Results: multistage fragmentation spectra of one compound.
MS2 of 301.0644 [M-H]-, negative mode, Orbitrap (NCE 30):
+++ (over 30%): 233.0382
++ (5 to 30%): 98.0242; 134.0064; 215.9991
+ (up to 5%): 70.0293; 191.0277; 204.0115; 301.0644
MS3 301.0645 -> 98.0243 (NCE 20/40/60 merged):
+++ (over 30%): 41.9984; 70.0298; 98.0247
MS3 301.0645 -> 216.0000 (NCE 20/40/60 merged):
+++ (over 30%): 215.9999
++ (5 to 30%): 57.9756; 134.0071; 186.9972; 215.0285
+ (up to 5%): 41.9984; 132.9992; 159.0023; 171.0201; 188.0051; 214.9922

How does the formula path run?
C15H13N2O3S- -(C11H9NOS)-> C4H4NO2-
Which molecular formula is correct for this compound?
C15H14N2O3S
Compound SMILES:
CC(O)(CNC(=O)c1ccc2ncsc2c1)c1ccco1
